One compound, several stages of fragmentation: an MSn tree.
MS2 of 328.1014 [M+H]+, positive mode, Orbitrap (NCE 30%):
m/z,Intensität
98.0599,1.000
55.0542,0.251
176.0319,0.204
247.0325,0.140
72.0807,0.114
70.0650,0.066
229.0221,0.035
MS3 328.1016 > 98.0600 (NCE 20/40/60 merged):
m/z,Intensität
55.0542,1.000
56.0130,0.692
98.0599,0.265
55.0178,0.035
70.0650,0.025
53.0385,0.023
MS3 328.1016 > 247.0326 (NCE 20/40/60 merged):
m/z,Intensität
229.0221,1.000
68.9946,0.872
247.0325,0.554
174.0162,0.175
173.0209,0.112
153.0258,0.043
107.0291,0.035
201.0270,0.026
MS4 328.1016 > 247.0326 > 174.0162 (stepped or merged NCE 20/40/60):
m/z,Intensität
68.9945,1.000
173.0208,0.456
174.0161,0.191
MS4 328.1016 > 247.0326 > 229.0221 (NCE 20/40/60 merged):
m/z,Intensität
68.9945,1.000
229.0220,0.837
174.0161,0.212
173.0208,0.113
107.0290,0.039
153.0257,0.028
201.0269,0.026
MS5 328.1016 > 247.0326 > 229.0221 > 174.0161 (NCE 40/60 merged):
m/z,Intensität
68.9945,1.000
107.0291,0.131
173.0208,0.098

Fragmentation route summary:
C13H13F3N5O2+ -(C8H5F3N4O)-> C5H8NO+
Formula	C13H12F3N5O2
Smiles	FC(F)(F)Oc1ccc(-n2nnc(C(=O)N3CCCC3)n2)cc1
